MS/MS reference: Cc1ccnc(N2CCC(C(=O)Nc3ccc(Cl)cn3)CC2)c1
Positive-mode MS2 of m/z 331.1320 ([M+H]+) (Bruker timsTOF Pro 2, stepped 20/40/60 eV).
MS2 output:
Major: 121.0769 [C7H9N2+], 203.1187 [C12H15N2O+], 331.1326 [C17H20ClN4O+], 175.1238 [C11H15N2+]
Moderate: 92.0502 [C6H6N+], 147.0924 [C9H11N2+], 173.1085, 185.1077 [C12H13N2+], 109.0769 [C6H9N2+], 129.0222 [C5H6ClN2+], 159.0926
Minor: 133.0769 [C8H9N2+], 146.0845 [C9H10N2+], 145.0771, 111.9956 [C5H3ClN+], 132.0691 [C8H8N2+], 170.0846 [C11H10N2+]
CCS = 182.6
